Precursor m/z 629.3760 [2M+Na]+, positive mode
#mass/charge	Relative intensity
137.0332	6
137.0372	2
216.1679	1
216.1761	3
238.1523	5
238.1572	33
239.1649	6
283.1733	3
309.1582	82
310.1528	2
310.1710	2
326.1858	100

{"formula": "C17H25N3O2", "smiles": "Cc1cccc(C2(CNC(C)C(=O)NC(N)=O)CCCC2)c1", "instrument": "Bruker timsTOF Pro 2", "collision_energy": "stepped 20/40/60 eV", "ccs": "273.6"}
